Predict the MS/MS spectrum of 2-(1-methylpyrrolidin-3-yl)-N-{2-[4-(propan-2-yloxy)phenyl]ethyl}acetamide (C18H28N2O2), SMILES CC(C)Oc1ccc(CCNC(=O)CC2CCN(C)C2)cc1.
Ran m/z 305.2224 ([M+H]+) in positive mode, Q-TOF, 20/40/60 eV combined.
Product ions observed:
77.0386 <7%>, 82.0651 <36%>, 83.0725 <13%>, 91.0547 <5%>, 93.0701 <4%>, 96.0812 <3%>, 103.0549 <6%>, 121.0652 <28%>, 126.0918 <80%>, 163.1122 <3%>, 303.2069 <3%>, 305.2229 <100%>
CCS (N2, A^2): 172.7
